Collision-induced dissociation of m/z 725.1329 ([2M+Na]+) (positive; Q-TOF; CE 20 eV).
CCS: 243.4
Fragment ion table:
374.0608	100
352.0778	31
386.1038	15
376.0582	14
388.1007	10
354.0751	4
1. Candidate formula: C15H17N3O3S2
